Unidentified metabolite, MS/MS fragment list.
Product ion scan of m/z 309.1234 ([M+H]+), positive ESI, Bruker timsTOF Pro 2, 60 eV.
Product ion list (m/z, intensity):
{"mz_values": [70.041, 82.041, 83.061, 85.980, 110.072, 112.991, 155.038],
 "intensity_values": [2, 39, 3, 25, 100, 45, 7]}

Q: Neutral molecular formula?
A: C13H17ClN6O
Q: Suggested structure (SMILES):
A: CC(C)c1ncc(Cl)c(C(=O)NC(C)(C)c2nnc[nH]2)n1
Q: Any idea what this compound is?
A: 5-chloro-2-(propan-2-yl)-N-[2-(4H-1,2,4-triazol-3-yl)propan-2-yl]pyrimidine-4-carboxamide
